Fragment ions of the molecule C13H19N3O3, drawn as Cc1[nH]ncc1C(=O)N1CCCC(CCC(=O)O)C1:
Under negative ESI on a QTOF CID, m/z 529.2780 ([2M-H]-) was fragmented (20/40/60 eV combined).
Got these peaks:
264.1362 Th / 100, 156.1028 Th / 18, 220.1462 Th / 4
